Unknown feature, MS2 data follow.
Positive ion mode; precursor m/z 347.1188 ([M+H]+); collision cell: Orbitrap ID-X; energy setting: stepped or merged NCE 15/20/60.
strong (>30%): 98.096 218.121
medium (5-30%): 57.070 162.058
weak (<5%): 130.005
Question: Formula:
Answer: C15H23ClN2O3S
Question: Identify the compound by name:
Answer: 3-chloro-4-{[1-(2-methylpropanesulfonyl)piperidin-4-yl]methoxy}pyridine
Question: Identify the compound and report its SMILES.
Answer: CC(C)CS(=O)(=O)N1CCC(COc2ccncc2Cl)CC1
